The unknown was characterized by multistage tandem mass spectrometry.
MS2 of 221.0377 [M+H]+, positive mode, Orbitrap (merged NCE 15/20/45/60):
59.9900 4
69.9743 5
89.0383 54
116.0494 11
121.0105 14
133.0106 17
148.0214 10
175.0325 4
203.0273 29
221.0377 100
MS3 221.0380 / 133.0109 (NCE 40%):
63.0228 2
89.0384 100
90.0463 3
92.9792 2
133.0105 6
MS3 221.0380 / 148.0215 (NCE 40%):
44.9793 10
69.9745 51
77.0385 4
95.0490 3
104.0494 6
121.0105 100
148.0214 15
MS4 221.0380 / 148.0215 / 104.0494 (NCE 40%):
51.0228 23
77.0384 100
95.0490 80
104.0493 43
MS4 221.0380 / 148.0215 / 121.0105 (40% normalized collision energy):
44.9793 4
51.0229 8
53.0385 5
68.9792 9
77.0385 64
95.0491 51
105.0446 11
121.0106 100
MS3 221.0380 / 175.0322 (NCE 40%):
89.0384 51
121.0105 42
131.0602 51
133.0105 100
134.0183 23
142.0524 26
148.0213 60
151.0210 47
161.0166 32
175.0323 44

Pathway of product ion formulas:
C10H9N2O2S+, minus CH2O2 gives C9H7N2S+
{"formula": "C10H8N2O2S", "smiles": "Nc1nc(C(=O)O)c(-c2ccccc2)s1"}
